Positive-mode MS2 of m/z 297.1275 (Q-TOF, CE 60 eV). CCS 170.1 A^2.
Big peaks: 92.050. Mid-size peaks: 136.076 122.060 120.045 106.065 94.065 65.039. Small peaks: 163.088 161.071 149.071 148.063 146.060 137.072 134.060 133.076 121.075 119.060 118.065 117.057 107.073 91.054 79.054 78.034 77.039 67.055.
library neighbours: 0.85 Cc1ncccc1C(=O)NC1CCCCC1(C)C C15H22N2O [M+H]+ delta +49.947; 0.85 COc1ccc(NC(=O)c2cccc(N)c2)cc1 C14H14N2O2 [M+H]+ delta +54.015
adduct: [M+H]+
neutral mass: 296.1195
formula: C14H20N2O3S
fragments: 120.045 C7H6NO+; 94.065 C6H8N+; 92.050 C6H6N+
smiles: CCCN(C(=O)c1ccc(C)nc1)C1CCS(=O)(=O)C1
name: N-(1,1-dioxo-1lambda6-thiolan-3-yl)-6-methyl-N-propylpyridine-3-carboxamide
